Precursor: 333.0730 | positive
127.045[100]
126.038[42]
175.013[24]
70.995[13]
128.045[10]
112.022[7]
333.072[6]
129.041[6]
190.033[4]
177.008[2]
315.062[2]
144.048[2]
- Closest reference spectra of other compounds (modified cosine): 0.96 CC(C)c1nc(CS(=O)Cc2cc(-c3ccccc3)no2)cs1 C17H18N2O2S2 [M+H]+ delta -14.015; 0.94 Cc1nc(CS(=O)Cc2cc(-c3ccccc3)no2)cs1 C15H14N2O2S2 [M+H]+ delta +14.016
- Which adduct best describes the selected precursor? [M+H]+
- Best-fit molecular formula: C16H16N2O2S2
- Major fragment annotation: 190.033 C10H8NOS+; 175.013 C6H9NOS2+; 127.045 C6H9NS+; 126.038 C6H8NS+; 112.022 C5H6NS+
- What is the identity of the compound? 5-{[(2-ethyl-1,3-thiazol-4-yl)methanesulfinyl]methyl}-3-phenyl-1,2-oxazole
- Enter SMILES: CCc1nc(CS(=O)Cc2cc(-c3ccccc3)no2)cs1
- Which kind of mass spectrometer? Bruker timsTOF Pro 2
- Energy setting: stepped 20/40/60 eV
- Collision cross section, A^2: 166.3
